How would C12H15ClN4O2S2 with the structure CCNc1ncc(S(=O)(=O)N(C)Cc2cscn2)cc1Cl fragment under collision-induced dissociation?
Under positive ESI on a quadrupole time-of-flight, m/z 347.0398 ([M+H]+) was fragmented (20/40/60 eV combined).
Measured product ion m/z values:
m/z | intensidad [%]
:-: | :-:
70.9961 | 10
98.0067 | 100
141.0222 | 3
204.9840 | 4
205.0108 | 5
211.0098 | 6
238.0208 | 2
239.0284 | 12
240.0362 | 63
347.0403 | 23
Ion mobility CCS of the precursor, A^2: 176.6
